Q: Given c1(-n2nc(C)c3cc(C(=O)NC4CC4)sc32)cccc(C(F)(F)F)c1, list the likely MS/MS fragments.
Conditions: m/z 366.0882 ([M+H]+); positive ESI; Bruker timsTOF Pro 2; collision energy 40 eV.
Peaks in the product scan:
strong (>30%): 196.0373 309.0310 [C14H8F3N2OS+]
medium (5-30%): 110.0064 198.0528 212.0412 237.0638 240.0099 281.0365 [C13H8F3N2S+]
weak (<5%): 250.0720 261.0297 [C13H7F2N2S+] 283.0519 [C13H10F3N2S+] 295.0155 [C13H6F3N2OS+]
Collision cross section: 185.2
